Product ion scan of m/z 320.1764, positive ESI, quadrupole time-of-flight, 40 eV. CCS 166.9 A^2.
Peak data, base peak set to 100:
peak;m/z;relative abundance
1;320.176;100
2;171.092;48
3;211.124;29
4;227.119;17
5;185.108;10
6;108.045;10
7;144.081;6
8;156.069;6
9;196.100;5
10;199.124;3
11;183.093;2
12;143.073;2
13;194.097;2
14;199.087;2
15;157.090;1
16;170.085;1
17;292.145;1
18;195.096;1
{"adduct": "[M+H]+", "precursor_ion": "C20H22N3O+", "formula": "C20H21N3O", "smiles": "Cc1cccc2c(N3CCC(OCc4ccncc4)C3)ccnc12"}
